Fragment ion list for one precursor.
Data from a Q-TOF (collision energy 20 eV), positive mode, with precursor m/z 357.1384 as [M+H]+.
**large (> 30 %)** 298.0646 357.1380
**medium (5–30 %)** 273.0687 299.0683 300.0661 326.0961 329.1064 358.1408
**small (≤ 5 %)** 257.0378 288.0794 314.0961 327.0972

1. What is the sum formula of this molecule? C18H20N4O2S
2. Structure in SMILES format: c1c(C)sc(C)c1-c1cc(C(=O)N2CCC(N)C2)c2c(C)noc2n1
